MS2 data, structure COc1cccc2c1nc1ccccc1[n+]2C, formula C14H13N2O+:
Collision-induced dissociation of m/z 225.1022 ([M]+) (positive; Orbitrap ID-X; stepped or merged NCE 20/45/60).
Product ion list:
* 225.1024 -> 1.00 C14H13N2O+
* 210.0790 -> 0.83 C13H10N2O+
* 181.0762 -> 0.57 C12H9N2+
* 182.0840 -> 0.39 C12H10N2+
* 180.0684 -> 0.12 C12H8N2+
* 209.0712 -> 0.09 C13H9N2O+
* 196.0996 -> 0.08 C13H12N2+
* 195.0919 -> 0.04 C13H11N2+
